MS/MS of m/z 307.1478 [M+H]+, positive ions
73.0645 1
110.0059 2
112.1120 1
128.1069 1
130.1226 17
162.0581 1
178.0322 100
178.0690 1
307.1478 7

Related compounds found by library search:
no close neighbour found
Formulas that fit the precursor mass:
C16H19F5 (-0.5 ppm), C16H22N2O2S (+1.1 ppm), C24H18 (-1.1 ppm); 16 CHNOPSFCl formulas within 5 ppm
Which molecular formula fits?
C16H22N2O2S
Inferred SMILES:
Cc1oc(-c2cccs2)nc1CN1CCCC(CCO)C1
MS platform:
Orbitrap ID-X
Which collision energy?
NCE 30%
